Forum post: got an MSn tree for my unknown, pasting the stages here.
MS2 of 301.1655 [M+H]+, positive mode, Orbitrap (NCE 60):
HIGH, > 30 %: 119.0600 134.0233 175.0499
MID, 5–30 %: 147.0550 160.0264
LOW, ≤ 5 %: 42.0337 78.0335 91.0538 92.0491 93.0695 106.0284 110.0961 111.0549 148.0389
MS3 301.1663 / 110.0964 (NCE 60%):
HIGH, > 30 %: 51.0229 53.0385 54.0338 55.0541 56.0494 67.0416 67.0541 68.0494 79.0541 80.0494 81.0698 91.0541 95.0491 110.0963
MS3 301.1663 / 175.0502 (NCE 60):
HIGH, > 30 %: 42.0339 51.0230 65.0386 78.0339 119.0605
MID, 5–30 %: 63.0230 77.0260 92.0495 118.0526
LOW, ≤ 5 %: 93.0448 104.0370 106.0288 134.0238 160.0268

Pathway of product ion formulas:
C16H21N4O2+, minus C9H9N3O2 gives C7H12N+
C16H21N4O2+, minus C7H14N2 gives C9H7N2O2+
Q: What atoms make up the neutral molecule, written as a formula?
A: C16H20N4O2
Q: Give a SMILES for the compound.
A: Cn1cc(-c2ccoc2C(=O)N2CC3CCCC3(N)C2)cn1
